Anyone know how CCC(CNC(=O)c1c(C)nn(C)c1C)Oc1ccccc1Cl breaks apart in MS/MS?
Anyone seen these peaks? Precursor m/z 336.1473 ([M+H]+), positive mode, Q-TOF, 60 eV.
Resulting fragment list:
+++ (>30%): 110.0843 111.0922 135.0559 137.0714 152.0823
++ (5-30%): 80.0497 94.0656 108.0449 109.0766 136.0874 137.1081 194.1288
CCS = 180.7
